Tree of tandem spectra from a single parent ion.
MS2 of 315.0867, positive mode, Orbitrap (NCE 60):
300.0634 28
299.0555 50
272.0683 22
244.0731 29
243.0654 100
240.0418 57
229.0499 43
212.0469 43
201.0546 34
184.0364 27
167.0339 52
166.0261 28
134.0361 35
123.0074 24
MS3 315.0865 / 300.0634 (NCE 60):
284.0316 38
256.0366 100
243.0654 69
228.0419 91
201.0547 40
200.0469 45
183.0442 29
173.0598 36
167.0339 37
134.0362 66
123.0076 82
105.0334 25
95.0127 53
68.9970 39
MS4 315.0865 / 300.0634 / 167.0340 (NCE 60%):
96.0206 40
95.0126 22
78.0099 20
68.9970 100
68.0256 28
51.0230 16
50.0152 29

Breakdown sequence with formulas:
C17H15O6+, minus CH3 gives C16H12O6+
Note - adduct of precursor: [M+H]+
Elemental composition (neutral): C17H14O6
Molecule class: Phenylpropanoids and polyketides > Isoflavonoids > O-methylated isoflavonoids
NP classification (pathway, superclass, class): Shikimates and Phenylpropanoids; Isoflavonoids
What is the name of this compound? Odoratin
Structure, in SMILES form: COc1ccc(-c2coc3cc(O)c(OC)cc3c2=O)cc1O
